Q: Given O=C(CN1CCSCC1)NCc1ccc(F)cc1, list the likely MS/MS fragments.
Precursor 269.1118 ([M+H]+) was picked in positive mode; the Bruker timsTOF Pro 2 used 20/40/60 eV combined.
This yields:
s (30-100%): 116.0538 269.1127. m (5-30%): 88.0227 109.0458. w (0-5%): 83.0303.
Ion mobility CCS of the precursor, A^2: 166.8
